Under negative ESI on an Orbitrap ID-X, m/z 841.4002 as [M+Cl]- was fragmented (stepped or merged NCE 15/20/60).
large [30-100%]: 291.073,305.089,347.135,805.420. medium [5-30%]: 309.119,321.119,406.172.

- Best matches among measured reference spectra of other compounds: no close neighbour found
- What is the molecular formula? C42H56F2N8O6
- formula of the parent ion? C42H56ClF2N8O6-
- Annotate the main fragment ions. 805.420 C42H55F2N8O6-
- SMILES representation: CCC(NC(=O)C(C)NC)C(=O)N1CC(O)CC1Cc1c(-c2[nH]c3cc(F)ccc3c2CC2CC(O)CN2C(=O)C(CC)NC(=O)C(C)NC)[nH]c2cc(F)ccc12
- Name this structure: Birinapant
